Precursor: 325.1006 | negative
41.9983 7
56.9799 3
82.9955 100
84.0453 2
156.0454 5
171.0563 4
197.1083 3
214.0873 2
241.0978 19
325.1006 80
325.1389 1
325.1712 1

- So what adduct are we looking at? [M-H]-
- Give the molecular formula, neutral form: C18H18N2O2S
- Precursor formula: C18H17N2O2S-
- Structure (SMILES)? O=C(Nc1ccc2c(c1)CN(C(=O)C1CC1)CC2)c1cccs1
- Instrument: Orbitrap ID-X, MSn scans merged into one pseudo-MS2
- CE: stepped or merged NCE 20/40/45/60
